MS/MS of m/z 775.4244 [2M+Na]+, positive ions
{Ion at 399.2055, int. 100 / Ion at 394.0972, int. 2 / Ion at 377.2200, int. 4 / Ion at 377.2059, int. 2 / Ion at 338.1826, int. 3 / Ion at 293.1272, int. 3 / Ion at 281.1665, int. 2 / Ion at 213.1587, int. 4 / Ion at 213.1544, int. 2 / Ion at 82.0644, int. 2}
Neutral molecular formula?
C21H29FN2O3
Translate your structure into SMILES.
CC(CC(=O)N1CCC(O)(CNC(=O)CC2(C)CC2)C1)c1cccc(F)c1
Name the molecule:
N-({1-[3-(3-fluorophenyl)butanoyl]-3-hydroxypyrrolidin-3-yl}methyl)-2-(1-methylcyclopropyl)acetamide
MS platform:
Bruker timsTOF Pro 2
Collision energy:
60 eV
CCS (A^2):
271.5
